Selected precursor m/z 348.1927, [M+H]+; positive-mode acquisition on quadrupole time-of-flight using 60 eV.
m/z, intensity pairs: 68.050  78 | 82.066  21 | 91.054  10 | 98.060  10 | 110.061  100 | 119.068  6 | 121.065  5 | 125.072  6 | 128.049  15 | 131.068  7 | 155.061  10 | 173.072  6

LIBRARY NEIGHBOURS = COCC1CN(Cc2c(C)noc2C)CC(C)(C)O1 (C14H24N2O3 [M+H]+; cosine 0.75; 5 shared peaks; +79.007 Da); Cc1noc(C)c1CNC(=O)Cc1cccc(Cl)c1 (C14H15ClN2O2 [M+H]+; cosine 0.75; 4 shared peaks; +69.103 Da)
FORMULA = C18H25N3O4
FRAGMENTS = 110.061 C6H8NO+; 82.066 C5H8N+; 68.050 C4H6N+
SMILES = Cc1noc(C)c1CN(Cc1c(C)noc1C)C(=O)COCC1CC1
